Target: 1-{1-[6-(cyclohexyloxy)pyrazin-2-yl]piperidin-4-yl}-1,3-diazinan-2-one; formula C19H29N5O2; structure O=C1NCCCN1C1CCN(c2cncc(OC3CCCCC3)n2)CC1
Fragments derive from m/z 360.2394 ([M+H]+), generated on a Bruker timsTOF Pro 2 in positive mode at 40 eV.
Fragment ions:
strong [30-100%]: 124.0512 [C5H6N3O+], 178.0981 [C9H12N3O+]
medium [5-30%]: 101.0717 [C4H9N2O+], 150.0669 [C7H8N3O+], 167.1189 [C9H15N2O+], 278.1620 [C13H20N5O2+]
weak [0-5%]: 139.0878 [C7H11N2O+]
CCS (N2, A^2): 193.5
